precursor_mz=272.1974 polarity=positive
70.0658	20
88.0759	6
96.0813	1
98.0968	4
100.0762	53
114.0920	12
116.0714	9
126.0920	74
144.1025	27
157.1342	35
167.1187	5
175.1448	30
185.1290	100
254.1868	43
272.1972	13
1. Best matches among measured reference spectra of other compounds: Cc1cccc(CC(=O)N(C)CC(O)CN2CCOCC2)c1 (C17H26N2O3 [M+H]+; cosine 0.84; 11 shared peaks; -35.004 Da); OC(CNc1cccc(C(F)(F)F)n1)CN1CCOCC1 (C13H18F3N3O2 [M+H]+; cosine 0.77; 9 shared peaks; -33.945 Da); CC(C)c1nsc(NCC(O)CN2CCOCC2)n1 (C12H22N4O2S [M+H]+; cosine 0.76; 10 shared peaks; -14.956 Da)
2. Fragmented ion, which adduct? [M+H]+
3. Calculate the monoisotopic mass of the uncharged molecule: 271.1896
4. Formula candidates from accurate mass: C13H25N3O3 (+2.0 ppm), C11H22FN7 (-7.2 ppm), C13H25F4N (-8.1 ppm)
5. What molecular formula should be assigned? C13H25N3O3
6. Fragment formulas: 254.1868 C13H24N3O2+; 185.1290 C9H17N2O2+; 157.1342 C8H17N2O+; 126.0920 C7H12NO+; 100.0762 C5H10NO+
7. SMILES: CN(CC(O)CN1CCOCC1)C(=O)C1CCCN1
8. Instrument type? Bruker timsTOF Pro 2
9. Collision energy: 20/40/60 eV combined
10. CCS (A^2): 160.7
